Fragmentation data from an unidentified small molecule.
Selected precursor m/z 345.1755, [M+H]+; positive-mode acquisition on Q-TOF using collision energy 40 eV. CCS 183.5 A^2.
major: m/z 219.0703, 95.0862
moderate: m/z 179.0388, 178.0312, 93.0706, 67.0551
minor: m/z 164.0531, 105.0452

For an [M+H]+ ion, the uncharged species has mass 345.1755 - 1.0073 = 344.1682 Da.
Of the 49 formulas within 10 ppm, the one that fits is C18H24N4OS (+3.3 ppm, RDBE 9).
Given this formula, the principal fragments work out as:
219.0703 C10H11N4S+, loss of C8H14O
179.0388 C7H7N4S+, loss of C11H18O
95.0862 C7H11+, loss of C11H14N4OS
93.0706 C7H9+, loss of C11H16N4OS
67.0551 C5H7+, loss of C13H18N4OS
Fragment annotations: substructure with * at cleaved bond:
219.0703 *Sc1nnc(-c2cccnc2)n1CC=C
179.0388 *Sc1nnc(-c2cccnc2)n1*
95.0862 *CC1(C*)CCCC1
93.0706 *CC1(C*)CCCC1
Hence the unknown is C=CCn1c(SCC2(COC)CCCC2)nnc1-c1cccnc1, corresponding to C18H24N4OS.
